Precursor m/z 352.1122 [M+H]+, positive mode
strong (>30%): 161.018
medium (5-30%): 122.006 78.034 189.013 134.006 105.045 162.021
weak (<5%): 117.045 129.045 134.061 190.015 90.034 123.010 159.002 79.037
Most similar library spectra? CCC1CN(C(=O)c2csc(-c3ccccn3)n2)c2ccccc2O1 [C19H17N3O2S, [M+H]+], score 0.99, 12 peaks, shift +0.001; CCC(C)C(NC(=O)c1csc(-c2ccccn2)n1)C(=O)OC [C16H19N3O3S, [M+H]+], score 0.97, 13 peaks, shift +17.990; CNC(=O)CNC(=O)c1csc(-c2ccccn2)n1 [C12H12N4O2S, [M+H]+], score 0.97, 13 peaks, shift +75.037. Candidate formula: C19H17N3O2S. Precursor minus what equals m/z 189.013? C10H13NO. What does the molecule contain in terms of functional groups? amide, benzene ring, pyridine, thiazole. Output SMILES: Cc1ccc2c(c1)N(C(=O)c1csc(-c3ccccn3)n1)CC(C)O2. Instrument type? Bruker timsTOF Pro 2. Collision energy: 60 eV. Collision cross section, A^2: 180.5.
